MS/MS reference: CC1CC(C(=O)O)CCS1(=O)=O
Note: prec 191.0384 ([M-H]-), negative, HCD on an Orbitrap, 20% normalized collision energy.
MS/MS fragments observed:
63.9619, 5 "O2S-"
78.9854, 13 "CH3O2S-"
93.0011, 12 "C2H5O2S-"
127.0760, 80 "C7H11O2-"
191.0379, 100 "C7H11O4S-"
